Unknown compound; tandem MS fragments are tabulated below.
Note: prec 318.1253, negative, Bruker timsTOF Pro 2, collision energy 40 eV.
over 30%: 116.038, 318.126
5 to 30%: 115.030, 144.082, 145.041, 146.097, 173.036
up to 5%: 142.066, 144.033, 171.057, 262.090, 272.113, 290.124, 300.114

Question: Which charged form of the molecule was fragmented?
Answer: [M-H]-
Question: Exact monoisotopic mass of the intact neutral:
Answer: 319.1321
Question: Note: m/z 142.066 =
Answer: C10H8N-
Question: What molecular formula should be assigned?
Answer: C19H17N3O2
Question: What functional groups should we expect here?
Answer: amide, benzene ring
Question: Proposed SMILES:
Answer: c12ccccc1[nH]nc(C(=O)N1CCCc3ccc(C)cc31)c2=O
Question: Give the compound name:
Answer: 3-(7-methyl-1,2,3,4-tetrahydroquinoline-1-carbonyl)-1,4-dihydrocinnolin-4-one
